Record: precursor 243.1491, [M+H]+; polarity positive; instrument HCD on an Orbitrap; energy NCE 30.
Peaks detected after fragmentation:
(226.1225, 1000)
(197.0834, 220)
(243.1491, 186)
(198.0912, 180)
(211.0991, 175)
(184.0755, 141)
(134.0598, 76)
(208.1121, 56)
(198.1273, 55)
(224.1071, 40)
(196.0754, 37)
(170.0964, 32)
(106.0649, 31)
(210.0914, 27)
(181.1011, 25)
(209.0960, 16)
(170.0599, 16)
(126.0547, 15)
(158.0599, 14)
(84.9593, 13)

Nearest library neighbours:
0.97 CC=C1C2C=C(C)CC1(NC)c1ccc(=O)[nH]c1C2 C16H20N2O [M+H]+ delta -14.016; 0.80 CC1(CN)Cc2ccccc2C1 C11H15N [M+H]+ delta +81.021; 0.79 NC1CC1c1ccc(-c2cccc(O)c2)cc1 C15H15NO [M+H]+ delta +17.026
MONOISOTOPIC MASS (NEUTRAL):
242.1419
Possible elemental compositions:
C15H18N2O (-0.4 ppm), C7H20ClFN6 (-1.6 ppm)
Q: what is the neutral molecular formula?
C15H18N2O
Into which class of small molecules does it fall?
Quinolines and derivatives / Quinolones and derivatives
Biosynthetic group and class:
Alkaloids / Pseudoalkaloids / Terpenoid alkaloids
Report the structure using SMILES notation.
CC=C1C2C=C(C)CC1(N)c1ccc(=O)[nH]c1C2
Any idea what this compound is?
Huperzine A
Reported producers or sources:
Huperzia serrata, Phlegmariurus varius, Huperzia selago, Phlegmariurus yunnanensis and 17 more
